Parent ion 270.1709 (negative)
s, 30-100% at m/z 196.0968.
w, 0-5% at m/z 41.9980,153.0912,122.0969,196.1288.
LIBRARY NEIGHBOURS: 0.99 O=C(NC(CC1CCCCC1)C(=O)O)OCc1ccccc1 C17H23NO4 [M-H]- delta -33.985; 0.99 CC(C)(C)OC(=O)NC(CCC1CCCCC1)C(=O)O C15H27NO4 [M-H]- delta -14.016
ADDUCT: [M-H]-
FORMULA: C14H25NO4
PRECURSOR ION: C14H24NO4-
GROUPS: carboxylic acid, carbamate
NAME: Boc-dl-cha-oh
SMILES: CC(C)(C)OC(=O)NC(CC1CCCCC1)C(=O)O
INSTRUMENT: Orbitrap ID-X
COLLISION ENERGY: NCE 20
